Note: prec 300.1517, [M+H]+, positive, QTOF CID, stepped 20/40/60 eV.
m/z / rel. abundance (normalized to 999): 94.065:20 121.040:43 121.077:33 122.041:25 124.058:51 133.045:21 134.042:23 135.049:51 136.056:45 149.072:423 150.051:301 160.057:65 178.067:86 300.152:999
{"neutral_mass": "299.1434", "precursor_ion": "C17H19FN3O+", "fragments": "178.067 C10H9FNO+, 160.057 C10H7FN+, 149.072 C8H9N2O+", "formula": "C17H18FN3O", "rdbe": "10", "groups": "amide, benzene ring, pyrazole, aryl fluoride", "smiles": "O=C(c1cnn2c1CCCC2)N1CCCc2cc(F)ccc21"}
